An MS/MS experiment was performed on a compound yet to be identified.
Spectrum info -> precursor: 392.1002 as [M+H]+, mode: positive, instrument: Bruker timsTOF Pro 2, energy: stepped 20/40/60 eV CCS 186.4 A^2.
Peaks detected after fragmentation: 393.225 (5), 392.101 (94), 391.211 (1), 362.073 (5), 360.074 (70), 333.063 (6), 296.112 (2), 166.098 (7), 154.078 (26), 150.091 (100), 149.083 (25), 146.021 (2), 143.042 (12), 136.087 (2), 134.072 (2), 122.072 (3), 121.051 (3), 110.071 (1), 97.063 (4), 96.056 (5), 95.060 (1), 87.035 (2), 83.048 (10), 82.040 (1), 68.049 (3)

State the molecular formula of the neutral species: C14H16F3N5O3S
SMILES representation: COCc1nc2n(n1)CCCC2NS(=O)(=O)c1ccc(C(F)(F)F)nc1
